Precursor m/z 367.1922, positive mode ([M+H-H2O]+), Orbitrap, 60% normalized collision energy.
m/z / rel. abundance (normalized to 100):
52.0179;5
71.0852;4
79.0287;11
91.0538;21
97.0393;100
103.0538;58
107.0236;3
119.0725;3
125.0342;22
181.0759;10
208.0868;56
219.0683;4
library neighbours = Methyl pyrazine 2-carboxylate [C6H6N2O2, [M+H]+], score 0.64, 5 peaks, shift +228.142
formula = C19H25BN4O4
precursor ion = C19H24BN4O3+
smiles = CC(C)CC(NC(=O)C(Cc1ccccc1)NC(=O)c1cnccn1)B(O)O
name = Bortezomib
